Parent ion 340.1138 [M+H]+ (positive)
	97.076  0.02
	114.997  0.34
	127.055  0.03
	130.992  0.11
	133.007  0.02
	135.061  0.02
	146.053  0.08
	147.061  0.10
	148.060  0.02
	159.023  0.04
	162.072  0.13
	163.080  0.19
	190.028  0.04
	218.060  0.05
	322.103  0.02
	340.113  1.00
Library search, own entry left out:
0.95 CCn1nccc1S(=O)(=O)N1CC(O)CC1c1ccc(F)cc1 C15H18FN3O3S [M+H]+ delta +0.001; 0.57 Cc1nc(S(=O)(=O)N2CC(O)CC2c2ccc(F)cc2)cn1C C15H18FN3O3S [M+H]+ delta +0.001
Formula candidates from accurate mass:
C23H14FNO (+1.7 ppm), C15H21N3O2S2 (-2.9 ppm), C15H18FN3O3S (+3.6 ppm), C17H16F3NO3 (-5.0 ppm); 74 CHNOPSFCl formulas within 10 ppm
Which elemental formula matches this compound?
C15H18FN3O3S
What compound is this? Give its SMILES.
CCn1nccc1S(=O)(=O)N1CC(O)CC1c1cccc(F)c1
Which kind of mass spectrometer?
Bruker timsTOF Pro 2
CE:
stepped 20/40/60 eV
Collision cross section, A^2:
169.9
